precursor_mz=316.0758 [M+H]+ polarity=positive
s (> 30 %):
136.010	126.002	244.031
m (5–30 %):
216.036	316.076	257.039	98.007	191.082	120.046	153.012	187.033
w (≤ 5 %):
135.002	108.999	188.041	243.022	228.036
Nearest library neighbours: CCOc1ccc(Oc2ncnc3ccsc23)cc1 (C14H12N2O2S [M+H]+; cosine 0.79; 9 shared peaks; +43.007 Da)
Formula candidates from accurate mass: C15H13N3O3S (+2.4 ppm), C12H11F6NO2 (-2.8 ppm), C14H18ClNO3S (-3.4 ppm), C9H15ClF5NO3 (+7.8 ppm); 63 CHNOPSFCl formulas within 10 ppm
Which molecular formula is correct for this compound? C15H13N3O3S
Main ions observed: 244.031 C12H8N2O2S+, 216.036 C11H8N2OS+, 136.010 C6H4N2S+
Putative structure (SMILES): CNC(=O)COc1ccc(Oc2ncnc3ccsc23)cc1
Instrument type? Bruker timsTOF Pro 2
CE: 40 eV
Collision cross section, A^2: 176.9
